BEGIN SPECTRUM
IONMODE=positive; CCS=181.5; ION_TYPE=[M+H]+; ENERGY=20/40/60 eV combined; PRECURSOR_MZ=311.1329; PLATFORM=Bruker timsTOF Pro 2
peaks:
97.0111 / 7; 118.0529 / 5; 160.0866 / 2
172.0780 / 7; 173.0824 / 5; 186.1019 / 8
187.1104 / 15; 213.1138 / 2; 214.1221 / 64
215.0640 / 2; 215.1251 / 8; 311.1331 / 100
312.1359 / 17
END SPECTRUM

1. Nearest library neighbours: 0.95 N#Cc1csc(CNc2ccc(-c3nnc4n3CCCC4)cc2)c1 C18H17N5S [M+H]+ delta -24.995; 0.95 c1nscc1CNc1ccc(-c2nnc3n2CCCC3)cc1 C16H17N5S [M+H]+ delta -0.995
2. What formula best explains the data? C17H18N4S
3. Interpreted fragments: 214.1221 C12H14N4+, 187.1104 C11H13N3+, 186.1019 C11H12N3+
4. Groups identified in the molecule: aniline nitrogen; benzene ring; thiophene
5. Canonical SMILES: c1cc(CNc2ccc(-c3nnc4n3CCCC4)cc2)cs1
